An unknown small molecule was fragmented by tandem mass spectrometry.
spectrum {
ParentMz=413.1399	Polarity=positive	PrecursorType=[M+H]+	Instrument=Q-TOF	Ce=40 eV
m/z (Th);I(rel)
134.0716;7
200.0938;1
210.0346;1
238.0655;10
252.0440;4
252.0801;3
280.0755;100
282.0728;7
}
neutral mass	412.1318
precursor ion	C19H21N6O3S+
fragments	280.0755 C12H14N3O3S+, 252.0440 C10H10N3O3S+, 134.0716 C7H8N3+
formula	C19H20N6O3S
rdbe	13
groups	amide, sulfonamide, benzene ring, imidazole
smiles	CCn1c(CCC(=O)Nc2nc3ccccc3[nH]2)nc2cc(S(N)(=O)=O)ccc21
